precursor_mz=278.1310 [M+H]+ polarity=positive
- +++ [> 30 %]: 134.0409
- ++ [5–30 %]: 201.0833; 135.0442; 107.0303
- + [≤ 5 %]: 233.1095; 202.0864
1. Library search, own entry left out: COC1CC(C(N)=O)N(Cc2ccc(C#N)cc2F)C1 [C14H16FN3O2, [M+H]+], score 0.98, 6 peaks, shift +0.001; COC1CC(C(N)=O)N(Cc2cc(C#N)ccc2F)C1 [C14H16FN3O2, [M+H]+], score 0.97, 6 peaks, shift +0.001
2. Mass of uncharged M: 277.1227
3. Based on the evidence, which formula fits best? C14H16FN3O2
4. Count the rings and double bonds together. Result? 8
5. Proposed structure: COC1CC(C(N)=O)N(Cc2ccc(F)c(C#N)c2)C1
6. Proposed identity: (2S,4S)-1-[(3-cyano-4-fluorophenyl)methyl]-4-methoxypyrrolidine-2-carboxamide
7. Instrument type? Bruker timsTOF Pro 2
8. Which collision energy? 40 eV
9. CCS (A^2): 166.2
